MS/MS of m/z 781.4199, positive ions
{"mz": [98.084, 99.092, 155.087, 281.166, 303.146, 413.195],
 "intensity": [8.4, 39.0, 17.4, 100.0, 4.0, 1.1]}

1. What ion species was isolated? [2M+H]+
2. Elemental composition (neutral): C23H26N4O2
3. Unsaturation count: 13
4. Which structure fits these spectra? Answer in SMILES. CC(C(=O)N1CCN(C)C(c2nc(C3CC3)no2)C1)c1ccc2ccccc2c1
5. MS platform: Bruker timsTOF Pro 2
6. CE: 60 eV
7. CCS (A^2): 272.6
